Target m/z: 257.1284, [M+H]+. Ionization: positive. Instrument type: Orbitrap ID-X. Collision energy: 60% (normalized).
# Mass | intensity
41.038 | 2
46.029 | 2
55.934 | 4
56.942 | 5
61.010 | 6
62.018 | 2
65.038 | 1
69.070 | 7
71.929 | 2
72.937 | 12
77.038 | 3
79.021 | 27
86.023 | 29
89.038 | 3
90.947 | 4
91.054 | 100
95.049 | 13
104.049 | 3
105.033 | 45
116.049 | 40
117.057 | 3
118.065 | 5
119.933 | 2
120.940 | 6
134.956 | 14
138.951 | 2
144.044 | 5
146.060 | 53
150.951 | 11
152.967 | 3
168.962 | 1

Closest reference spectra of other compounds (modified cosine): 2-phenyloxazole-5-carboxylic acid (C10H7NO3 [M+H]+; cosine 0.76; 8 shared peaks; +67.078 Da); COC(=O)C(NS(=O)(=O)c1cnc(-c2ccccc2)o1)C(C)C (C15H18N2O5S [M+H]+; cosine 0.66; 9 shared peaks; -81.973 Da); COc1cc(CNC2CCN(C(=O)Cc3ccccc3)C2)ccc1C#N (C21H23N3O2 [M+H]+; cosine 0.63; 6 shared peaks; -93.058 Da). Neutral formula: C15H16N2O2. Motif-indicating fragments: 77.038 = phenyl. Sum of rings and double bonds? 9. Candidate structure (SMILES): O=C(NC1CCCC1)c1cnc(-c2ccccc2)o1.
